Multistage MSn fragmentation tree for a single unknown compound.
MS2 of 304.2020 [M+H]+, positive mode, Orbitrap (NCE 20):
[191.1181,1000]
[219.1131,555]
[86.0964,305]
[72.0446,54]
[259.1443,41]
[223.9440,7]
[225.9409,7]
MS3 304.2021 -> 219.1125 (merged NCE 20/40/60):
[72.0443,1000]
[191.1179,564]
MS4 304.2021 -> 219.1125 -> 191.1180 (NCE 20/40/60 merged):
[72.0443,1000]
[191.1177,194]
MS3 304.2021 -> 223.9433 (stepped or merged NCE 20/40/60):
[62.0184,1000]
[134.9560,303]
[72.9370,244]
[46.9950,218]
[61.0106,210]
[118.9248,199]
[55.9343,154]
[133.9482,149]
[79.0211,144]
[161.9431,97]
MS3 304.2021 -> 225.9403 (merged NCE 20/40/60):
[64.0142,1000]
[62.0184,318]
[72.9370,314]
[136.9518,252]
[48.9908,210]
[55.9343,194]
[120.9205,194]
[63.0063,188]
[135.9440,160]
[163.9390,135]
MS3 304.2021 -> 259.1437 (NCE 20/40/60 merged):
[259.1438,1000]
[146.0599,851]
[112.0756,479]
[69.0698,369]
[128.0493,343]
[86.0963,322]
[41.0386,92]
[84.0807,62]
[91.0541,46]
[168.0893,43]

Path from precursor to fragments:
C17H26N3O2+ -(C5H11N)-> C12H15N2O2+ -(CO)-> C11H15N2O+
C17H26N3O2+ -(C2H7N)-> C15H19N2O2+
- Neutral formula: C17H25N3O2
- What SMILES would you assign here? CN(C)C(=O)NC(Cc1ccccc1)C(=O)N1CCCCC1
